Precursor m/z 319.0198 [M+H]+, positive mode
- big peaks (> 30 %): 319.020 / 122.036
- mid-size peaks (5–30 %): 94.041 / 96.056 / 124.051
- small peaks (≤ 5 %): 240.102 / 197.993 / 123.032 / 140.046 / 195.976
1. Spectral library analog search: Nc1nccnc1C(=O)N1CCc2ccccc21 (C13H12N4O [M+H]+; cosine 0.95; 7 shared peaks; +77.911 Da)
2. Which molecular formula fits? C13H11BrN4O
3. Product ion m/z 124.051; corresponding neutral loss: C8H6BrN
4. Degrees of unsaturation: 10
5. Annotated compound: 3-(5-bromo-2,3-dihydro-1H-indole-1-carbonyl)pyrazin-2-amine
6. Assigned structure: c1cc(Br)cc2c1N(C(=O)c1nccnc1N)CC2
7. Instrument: Bruker timsTOF Pro 2
8. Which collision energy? 20 eV
9. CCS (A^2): 168.6
